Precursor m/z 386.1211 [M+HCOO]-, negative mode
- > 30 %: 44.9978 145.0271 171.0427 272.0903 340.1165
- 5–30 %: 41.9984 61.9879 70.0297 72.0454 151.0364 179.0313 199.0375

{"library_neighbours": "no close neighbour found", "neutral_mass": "341.1239", "formula": "C17H18F3NO3", "diagnostic_ions": "41.9984 = cyanate", "smiles": "CC(O)(CNC(=O)CCc1ccc(C(F)(F)F)cc1)c1ccco1", "instrument": "Orbitrap ID-X, MSn scans merged into one pseudo-MS2", "collision_energy": "stepped or merged NCE 15/20/40/60"}
